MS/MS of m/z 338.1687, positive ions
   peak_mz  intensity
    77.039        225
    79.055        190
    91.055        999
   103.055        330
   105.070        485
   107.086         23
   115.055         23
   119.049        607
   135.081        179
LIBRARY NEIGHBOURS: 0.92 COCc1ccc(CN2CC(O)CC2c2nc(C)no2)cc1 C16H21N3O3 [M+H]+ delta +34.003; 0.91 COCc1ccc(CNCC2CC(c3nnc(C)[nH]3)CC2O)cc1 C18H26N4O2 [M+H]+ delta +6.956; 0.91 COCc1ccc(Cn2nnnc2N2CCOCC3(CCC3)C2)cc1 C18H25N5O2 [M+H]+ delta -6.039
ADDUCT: [M+H]+
FORMULA: C17H21F2N3O2
SMILES: FC1(F)CCC(c2nnc(NCc3ccc(COC)cc3)o2)CC1
INSTRUMENT: Bruker timsTOF Pro 2
COLLISION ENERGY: 60 eV
